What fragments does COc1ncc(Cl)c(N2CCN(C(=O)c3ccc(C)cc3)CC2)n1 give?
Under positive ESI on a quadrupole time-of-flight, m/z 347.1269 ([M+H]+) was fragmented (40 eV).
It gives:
# mz, Relative intensity
91.055, 25
119.050, 100
186.043, 2
188.107, 50
Ion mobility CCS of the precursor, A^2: 180.5
